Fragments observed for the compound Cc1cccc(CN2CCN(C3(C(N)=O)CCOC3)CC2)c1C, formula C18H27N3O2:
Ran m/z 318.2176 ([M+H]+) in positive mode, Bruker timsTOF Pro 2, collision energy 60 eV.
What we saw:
77.039=7 C6H5+|79.054=3|83.061=3 C4H7N2+|84.068=3 C4H8N2+|91.055=45 C7H7+|93.070=4 C7H9+|103.055=10 C8H7+|104.062=11 C8H8+|115.055=6 C9H7+|117.070=14 C9H9+|119.086=100 C9H11+
